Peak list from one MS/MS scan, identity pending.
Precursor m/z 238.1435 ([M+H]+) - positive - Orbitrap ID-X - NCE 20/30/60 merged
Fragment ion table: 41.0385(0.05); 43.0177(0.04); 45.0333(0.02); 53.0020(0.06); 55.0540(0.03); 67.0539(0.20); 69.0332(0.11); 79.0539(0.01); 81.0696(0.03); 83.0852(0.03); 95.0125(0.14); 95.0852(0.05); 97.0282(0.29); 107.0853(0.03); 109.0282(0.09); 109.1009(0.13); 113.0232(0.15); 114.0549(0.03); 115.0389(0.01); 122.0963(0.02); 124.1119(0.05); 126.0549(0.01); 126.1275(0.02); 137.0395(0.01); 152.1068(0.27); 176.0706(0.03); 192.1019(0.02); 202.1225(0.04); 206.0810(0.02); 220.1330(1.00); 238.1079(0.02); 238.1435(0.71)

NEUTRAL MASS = 237.1365
PRECURSOR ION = C13H20NO3+
NEUTRAL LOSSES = H2O (water) to 220.1330
FORMULA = C13H19NO3
SMILES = O=C(O)C1(C(=O)N2CC3CCCCC3C2)CC1
